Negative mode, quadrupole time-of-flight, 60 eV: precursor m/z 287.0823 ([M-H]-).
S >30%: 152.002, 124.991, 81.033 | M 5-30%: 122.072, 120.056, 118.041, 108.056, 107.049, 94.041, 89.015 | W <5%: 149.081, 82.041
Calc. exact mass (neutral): 288.0890. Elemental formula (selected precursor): C13H12ClN6-. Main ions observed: 152.002 C6H3ClN3-, 124.991 C5H2ClN2-, 81.033 C3H3N3-. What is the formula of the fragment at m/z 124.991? C5H2ClN2-. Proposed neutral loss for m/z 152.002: C7H9N3. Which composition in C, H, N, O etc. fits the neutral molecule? C13H13ClN6. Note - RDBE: 10. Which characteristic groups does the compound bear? aniline nitrogen, nitrile, pyridine, piperidine, aryl chloride. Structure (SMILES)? N1(c2ccc(Cl)c(C#N)n2)CCCC(c2nnc[nH]2)C1. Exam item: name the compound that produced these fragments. 3-chloro-6-[3-(4H-1,2,4-triazol-3-yl)piperidin-1-yl]pyridine-2-carbonitrile.
